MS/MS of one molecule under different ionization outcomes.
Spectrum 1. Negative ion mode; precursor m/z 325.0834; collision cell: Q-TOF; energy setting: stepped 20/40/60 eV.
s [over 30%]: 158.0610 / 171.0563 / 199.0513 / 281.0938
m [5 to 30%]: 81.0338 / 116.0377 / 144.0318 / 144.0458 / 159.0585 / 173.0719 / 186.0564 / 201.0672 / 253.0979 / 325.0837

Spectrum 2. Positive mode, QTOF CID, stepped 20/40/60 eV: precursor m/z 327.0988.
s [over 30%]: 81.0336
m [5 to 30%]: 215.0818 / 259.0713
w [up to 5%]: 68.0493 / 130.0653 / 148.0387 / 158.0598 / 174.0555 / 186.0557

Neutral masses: 326.0907 from 325.0834 as [M-H]-, 326.0915 from 327.0988 as [M+H]+.
- Composition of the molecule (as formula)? C17H14N2O5
- Can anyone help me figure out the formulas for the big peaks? from the [M+H]+ precursor, 259.0713 C13H11N2O4+, 215.0818 C12H11N2O2+, 186.0557 C11H8NO2+, 81.0336 C5H5O+
- What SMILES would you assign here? O=C1CCC2(C(=O)O)N(Cc3ccco3)C(=O)c3ccccc3N12
- Exam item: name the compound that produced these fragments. 4-[(furan-2-yl)methyl]-1,5-dioxo-1H,2H,3H,3aH,4H,5H-pyrrolo[1,2-a]quinazoline-3a-carboxylic acid
